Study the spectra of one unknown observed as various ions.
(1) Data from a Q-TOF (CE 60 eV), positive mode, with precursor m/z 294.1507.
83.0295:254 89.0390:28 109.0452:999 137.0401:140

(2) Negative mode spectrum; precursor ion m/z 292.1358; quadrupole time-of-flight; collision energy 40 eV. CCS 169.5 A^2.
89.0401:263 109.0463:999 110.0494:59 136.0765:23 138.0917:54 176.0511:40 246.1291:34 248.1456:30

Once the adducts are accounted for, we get 293.1434 from 294.1507 as [M+H]+, 293.1431 from 292.1358 as [M-H]-.
Provide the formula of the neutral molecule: C16H20FNO3. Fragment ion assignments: from the [M+H]+ precursor, 137.0401 C8H6FO+, 109.0452 C7H6F+. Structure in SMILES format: Cc1cc(F)cc(C(=O)N2CCCC(CCC(=O)O)C2)c1.
